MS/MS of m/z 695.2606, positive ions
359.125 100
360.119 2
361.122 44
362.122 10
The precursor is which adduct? [2M+Na]+. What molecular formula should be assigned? C16H21ClN4O2. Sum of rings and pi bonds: 8. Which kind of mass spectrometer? Bruker timsTOF Pro 2. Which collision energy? 20 eV. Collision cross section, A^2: 244.1.
